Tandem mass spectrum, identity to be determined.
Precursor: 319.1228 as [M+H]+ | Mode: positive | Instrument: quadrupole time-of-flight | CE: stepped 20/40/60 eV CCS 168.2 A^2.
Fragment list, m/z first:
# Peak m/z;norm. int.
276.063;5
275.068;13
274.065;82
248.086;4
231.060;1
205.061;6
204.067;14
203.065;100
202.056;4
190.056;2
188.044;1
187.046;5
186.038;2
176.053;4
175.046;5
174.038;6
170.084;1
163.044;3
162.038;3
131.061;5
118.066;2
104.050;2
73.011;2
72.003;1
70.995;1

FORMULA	C15H18N4O2S
SMILES	CCNC(=O)NC(=O)CNc1cccc(-c2nc(C)cs2)c1
